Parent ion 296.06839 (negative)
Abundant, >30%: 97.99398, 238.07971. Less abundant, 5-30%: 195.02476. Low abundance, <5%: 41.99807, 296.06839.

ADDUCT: [M-H]-
NEUTRAL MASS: 297.0747
FORMULA: C13H13F2N3OS
DIAGNOSTIC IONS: 41.99807 = cyanate
NAME: 3,5-difluoro-4-(propylamino)-N-(1,3-thiazol-2-yl)benzamide
SMILES: CCCNc1c(F)cc(C(=O)Nc2nccs2)cc1F
INSTRUMENT: Orbitrap ID-X
COLLISION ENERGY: 45% (normalized)
